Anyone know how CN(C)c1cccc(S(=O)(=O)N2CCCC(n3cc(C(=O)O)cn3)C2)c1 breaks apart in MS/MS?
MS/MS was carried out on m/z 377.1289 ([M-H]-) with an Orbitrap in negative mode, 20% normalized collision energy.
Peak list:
377.129 | 100% <C17H21N4O4S-> / 333.139 | 59% <C16H21N4O2S-> / 184.043 | 26% <C8H10NO2S-> / 67.030 | 18% <C3H3N2-> /
214.065 | 6% <C8H12N3O2S->
